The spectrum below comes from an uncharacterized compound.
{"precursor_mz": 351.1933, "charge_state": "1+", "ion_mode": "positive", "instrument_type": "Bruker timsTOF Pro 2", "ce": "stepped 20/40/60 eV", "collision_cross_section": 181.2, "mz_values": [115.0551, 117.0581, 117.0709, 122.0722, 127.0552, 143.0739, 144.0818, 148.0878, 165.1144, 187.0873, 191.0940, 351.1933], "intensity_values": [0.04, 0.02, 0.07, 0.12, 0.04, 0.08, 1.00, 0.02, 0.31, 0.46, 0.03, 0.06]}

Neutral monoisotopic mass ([M+H]+): 351.1933 - 1.0073 = 350.1860 Da
Only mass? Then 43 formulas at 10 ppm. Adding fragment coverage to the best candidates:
C19H22N6O +1.5 ppm, 79%
C16H23FN6O2 -1.8 ppm, 79%
C17H27N4O2P -3.3 ppm, 79%
Result: C19H22N6O (+1.5 ppm, RDBE 12). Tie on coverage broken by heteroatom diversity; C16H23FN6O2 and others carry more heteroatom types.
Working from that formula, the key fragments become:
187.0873 C11H11N2O+, loss of C8H12N4
165.1144 C8H13N4+, loss of C11H10N2O
144.0818 C10H10N+, loss of C9H13N5O
143.0739 C10H9N+, loss of C9H14N5O
127.0552 C10H7+, loss of C9H16N6O
122.0722 C6H8N3+, loss of C13H15N3O
115.0551 C9H7+, loss of C10H16N6O
Each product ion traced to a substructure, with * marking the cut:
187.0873 *C(=O)NCCc1cc2ccccc2[nH]1
165.1144 *N1CCN(c2cnccn2)CC1
144.0818 *CCc1cc2ccccc2[nH]1
143.0739 *CCc1cc2ccccc2[nH]1
Verdict: O=C(NCCc1cc2ccccc2[nH]1)N1CCN(c2cnccn2)CC1 (formula C19H22N6O).
